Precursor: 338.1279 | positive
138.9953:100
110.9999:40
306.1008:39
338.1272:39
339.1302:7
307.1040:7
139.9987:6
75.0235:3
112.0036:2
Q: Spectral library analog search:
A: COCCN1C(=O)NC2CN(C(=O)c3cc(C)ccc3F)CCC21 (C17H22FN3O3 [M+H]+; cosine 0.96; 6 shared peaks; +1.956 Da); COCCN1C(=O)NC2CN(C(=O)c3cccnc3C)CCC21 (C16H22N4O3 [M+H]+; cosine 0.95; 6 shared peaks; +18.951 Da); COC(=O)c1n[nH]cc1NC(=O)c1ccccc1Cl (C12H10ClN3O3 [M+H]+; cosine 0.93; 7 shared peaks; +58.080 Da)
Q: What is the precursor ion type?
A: [M+H]+
Q: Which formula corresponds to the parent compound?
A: C16H20ClN3O3
Q: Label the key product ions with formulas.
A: 306.1008 C15H17ClN3O2+, 138.9953 C7H4ClO+, 110.9999 C6H4Cl+, 75.0235 C6H3+
Q: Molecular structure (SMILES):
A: N1C(=O)N(CCOC)C2CCN(C(=O)c3ccc(Cl)cc3)CC12
Q: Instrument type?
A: Bruker timsTOF Pro 2
Q: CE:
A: 20/40/60 eV combined
